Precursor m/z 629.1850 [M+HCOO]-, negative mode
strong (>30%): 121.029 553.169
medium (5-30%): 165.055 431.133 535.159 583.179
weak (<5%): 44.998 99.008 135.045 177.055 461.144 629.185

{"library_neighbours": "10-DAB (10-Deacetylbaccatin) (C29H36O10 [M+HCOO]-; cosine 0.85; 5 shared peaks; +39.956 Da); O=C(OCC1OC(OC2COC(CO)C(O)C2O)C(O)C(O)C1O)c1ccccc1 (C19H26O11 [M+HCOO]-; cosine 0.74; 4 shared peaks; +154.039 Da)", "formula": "C30H32O12", "fragments": "583.179 C30H31O12-, 553.169 C29H29O11-, 535.159 C29H27O10-, 431.133 C22H23O9-, 165.055 C9H9O3-, 121.029 C7H5O2-", "np_class": "Terpenoids; Monoterpenoids", "name": "Benzoylpaeoniflorin", "smiles": "CC12CC3(O)OC(O1)C1(COC(=O)c4ccccc4)C3CC21OC1OC(COC(=O)c2ccccc2)C(O)C(O)C1O", "main_genus": "Paeonia", "instrument": "Orbitrap ID-X", "collision_energy": "NCE 15/20/60 merged"}
